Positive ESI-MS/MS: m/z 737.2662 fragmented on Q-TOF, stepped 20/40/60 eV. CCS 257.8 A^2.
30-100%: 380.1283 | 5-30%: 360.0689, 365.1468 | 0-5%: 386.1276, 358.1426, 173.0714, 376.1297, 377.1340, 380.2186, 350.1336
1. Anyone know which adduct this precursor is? [2M+Na]+
2. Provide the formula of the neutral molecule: C20H20FNO4
